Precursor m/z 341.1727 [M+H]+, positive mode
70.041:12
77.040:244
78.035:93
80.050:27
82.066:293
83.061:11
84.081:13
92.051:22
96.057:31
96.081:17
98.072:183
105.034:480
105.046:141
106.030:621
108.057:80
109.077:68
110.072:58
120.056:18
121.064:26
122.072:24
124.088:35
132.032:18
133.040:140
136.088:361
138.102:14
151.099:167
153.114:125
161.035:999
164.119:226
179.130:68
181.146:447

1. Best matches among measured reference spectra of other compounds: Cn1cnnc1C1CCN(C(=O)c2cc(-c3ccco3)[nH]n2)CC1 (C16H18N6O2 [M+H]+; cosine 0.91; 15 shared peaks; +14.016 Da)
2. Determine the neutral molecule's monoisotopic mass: 340.1648
3. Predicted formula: C17H20N6O2
4. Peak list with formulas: 181.146 C9H17N4+; 164.119 C9H14N3+; 161.035 C8H5N2O2+; 151.099 C7H11N4+; 136.088 C7H10N3+; 105.046 C6H5N2+; 98.072 C4H8N3+; 82.066 C5H8N+
5. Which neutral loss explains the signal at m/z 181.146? C8H4N2O2
6. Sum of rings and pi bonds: 11
7. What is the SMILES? CCn1cnnc1C1CCN(C(=O)c2cc(-c3ccco3)[nH]n2)CC1
8. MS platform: Bruker timsTOF Pro 2
9. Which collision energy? 60 eV
10. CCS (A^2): 181.5
